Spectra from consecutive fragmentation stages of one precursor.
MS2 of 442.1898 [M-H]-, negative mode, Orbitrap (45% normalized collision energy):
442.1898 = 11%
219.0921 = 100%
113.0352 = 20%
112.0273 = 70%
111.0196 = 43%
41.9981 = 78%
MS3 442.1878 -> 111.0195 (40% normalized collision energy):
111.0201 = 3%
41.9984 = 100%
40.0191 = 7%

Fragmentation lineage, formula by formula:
C25H24N5O3- -(C21H21N3O)-> C4H3N2O2-
What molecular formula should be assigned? C25H25N5O3. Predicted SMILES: Cc1ccc2nc(-c3cccnc3)cc(C(=O)N3CCCC3CC3(C)NC(=O)NC3=O)c2c1.
